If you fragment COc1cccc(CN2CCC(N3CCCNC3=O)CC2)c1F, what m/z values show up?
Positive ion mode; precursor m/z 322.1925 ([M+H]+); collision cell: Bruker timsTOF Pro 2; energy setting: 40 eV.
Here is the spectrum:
84.0808(3.6) "C5H10N+"
109.0451(4.4) "C7H6F+"
139.0558(100.0) "C8H8FO+"
139.0875(2.8)
167.1180(7.9) "C9H15N2O+"
171.0436(5.5)
220.1140(2.5) "C13H15FNO+"
222.1295(21.4) "C13H17FNO+"
322.1930(2.1) "C17H25FN3O2+"
Collision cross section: 173.5
